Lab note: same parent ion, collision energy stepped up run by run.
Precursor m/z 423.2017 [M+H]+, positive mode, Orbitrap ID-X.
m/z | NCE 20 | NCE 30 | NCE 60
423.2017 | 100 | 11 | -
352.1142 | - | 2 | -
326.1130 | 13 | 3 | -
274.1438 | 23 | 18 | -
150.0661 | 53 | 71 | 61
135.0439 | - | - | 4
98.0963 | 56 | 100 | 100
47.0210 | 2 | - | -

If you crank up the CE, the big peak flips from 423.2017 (C23H27N4O4+) to 98.0963 (C6H12N+).
Product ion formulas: 326.1130 C17H16N3O4+, 274.1438 C16H20NO3+, 150.0661 C7H8N3O+, 98.0963 C6H12N+. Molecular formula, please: C23H26N4O4. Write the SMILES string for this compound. Cc1cn2nc(OCC3CCN(C(=O)CC4COc5ccccc5O4)CC3)ccc2n1.
